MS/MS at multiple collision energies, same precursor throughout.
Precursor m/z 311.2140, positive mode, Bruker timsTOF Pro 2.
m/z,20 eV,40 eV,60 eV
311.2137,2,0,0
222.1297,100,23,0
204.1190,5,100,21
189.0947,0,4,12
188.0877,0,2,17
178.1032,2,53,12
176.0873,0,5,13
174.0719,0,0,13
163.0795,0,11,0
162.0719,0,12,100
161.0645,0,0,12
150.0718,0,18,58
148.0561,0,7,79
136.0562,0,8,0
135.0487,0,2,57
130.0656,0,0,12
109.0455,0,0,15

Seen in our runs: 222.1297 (C13H17FNO+) tops the low-energy scan, 162.0719 (C10H9FN+) tops the high-energy scan.
PRECURSOR_TYPE: [M+H]+
Best-fit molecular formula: C17H27FN2O2
Structure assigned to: 1-(4-fluoro-2-{1-[(1-hydroxybutan-2-yl)amino]ethyl}phenyl)piperidin-4-ol
Which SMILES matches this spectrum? CCC(CO)NC(C)c1cc(F)ccc1N1CCC(O)CC1
